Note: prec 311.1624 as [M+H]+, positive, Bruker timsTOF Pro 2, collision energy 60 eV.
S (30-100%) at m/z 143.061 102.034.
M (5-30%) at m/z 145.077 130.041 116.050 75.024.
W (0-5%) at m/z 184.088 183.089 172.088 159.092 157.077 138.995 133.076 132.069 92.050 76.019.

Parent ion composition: C16H19N6O+. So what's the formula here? C16H18N6O. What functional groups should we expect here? alcohol; aniline nitrogen; benzene ring; pyrrolidine. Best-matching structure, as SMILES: C1CC(O)(Cn2ccnn2)CN1c1nc2ccccc2nc1C.
